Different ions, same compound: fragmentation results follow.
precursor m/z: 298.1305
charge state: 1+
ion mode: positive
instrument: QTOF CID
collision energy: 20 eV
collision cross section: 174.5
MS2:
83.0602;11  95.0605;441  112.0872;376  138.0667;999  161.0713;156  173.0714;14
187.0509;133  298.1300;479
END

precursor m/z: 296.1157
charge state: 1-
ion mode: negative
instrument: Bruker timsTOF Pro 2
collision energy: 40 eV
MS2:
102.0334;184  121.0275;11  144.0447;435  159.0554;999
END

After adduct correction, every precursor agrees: 297.1232 from 298.1305 as [M+H]+, 297.1230 from 296.1157 as [M-H]-.
Q: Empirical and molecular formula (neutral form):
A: C15H15N5O2
Q: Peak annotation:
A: from the [M-H]- precursor, 159.0554 C9H7N2O-; 144.0447 C9H6NO-
Q: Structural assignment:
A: c1cnc(CNC(=O)Nc2cc(-c3ccccc3)on2)n1C
Q: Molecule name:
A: 3-[(1-methyl-1H-imidazol-2-yl)methyl]-1-(5-phenyl-1,2-oxazol-3-yl)urea
